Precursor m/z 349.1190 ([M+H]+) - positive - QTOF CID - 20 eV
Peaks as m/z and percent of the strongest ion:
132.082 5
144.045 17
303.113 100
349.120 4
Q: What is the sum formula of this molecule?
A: C20H16N2O4
Q: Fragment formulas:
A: 303.113 C19H15N2O2+; 144.045 C9H6NO+; 132.082 C9H10N+
Q: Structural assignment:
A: O=C(O)C1Cc2ccccc2CN1C(=O)c1cc(-c2ccccc2)no1
